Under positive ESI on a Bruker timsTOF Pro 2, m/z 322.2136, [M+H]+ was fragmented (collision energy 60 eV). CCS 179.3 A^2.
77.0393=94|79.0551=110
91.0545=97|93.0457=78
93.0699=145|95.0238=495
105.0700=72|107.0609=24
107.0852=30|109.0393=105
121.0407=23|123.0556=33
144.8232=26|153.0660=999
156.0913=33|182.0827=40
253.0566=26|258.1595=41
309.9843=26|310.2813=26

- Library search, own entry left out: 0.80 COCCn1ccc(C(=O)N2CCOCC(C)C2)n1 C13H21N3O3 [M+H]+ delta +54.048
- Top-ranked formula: C17H27N3O3
- Precursor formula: C17H28N3O3+
- Which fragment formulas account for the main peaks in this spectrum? 153.0660 C7H9N2O2+; 95.0238 C4H3N2O+; 93.0699 C7H9+
- What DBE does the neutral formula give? 6
- Putative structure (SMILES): COCCn1ccc(C(=O)N2CCCC2C2CCCCC2O)n1
